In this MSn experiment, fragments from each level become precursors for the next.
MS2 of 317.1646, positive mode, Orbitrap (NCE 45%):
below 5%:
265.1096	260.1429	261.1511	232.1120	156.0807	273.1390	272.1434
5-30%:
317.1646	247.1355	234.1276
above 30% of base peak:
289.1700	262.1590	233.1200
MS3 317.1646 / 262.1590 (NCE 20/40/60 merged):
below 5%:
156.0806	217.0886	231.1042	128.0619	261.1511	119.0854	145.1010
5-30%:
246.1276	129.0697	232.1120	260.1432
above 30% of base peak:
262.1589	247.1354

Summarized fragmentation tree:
C21H21N2O+, minus C2HNO gives C19H20N+
- The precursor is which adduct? [M+H]+
- Provide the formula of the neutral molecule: C21H20N2O
- Molecular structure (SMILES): Cc1ccc(-c2cc(C(=O)NC3CC3)c3ccccc3n2)c(C)c1
